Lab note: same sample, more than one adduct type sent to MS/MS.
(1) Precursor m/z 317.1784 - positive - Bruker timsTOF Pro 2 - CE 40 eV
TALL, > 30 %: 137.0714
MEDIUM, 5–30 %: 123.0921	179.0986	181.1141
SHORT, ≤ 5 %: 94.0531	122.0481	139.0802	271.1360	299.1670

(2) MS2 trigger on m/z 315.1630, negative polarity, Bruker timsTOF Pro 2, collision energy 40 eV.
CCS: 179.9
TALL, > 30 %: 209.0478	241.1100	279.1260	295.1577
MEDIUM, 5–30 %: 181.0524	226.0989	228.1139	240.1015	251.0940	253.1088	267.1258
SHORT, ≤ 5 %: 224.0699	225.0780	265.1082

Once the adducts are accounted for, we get 316.1711 from 317.1784 as [M+H]+, 316.1703 from 315.1630 as [M-H]-.
Chemical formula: C17H21FN4O. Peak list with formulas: from the [M+H]+ precursor, 181.1141 C10H14FN2+; 179.0986 C10H12FN2+; 139.0802 C8H10FN+; 137.0714 C7H9N2O+; 122.0481 C6H6N2O+. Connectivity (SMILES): CC(C)c1cc(C(=O)Nc2c(F)cccc2N2CCCC2)n[nH]1. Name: N-[2-fluoro-6-(pyrrolidin-1-yl)phenyl]-5-(propan-2-yl)-1H-pyrazole-3-carboxamide.
